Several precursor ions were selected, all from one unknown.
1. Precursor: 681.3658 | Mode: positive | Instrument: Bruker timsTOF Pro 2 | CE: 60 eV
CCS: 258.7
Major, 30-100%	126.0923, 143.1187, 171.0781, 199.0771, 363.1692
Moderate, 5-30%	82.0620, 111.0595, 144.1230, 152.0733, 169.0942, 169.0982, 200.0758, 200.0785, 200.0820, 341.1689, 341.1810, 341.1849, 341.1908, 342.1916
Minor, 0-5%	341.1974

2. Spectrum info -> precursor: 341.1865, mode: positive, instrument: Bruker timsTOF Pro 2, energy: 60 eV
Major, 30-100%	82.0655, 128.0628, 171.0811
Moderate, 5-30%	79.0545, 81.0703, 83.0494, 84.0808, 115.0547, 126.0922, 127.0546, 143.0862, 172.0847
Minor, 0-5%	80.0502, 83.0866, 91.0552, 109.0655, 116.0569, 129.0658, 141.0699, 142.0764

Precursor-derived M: 340.1793 from 681.3658 as [2M+H]+; 340.1792 from 341.1865 as [M+H]+.
formula: C20H24N2O3
fragments: from the [M+H]+ precursor, 171.0811 C12H11O+; 128.0628 C10H8+; 126.0922 C7H12NO+; 115.0547 C9H7+; 82.0655 C5H8N+
smiles: NC(=O)CC1CCN(C(=O)Cc2coc3cc4c(cc23)CCC4)CC1
name: 2-[1-(2-{5H,6H,7H-indeno[5,6-b]furan-3-yl}acetyl)piperidin-4-yl]acetamide
